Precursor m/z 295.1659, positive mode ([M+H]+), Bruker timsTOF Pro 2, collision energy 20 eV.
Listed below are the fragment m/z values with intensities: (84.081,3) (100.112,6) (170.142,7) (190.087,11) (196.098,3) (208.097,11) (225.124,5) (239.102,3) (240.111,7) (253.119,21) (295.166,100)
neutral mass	294.1580
precursor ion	C15H23N2O4+
fragments	253.119 C12H17N2O4+; 240.111 C11H16N2O4+; 208.097 C11H14NO3+; 190.087 C11H12NO2+; 170.142 C9H18N2O+
neutral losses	C3H6 (propene) to 253.119
formula	C15H22N2O4
rdbe	6
groups	lactam, phenol, tertiary amine, piperazine
smiles	CC(C)N1C(=O)CN(Cc2cc(=O)c(O)co2)CC1(C)C
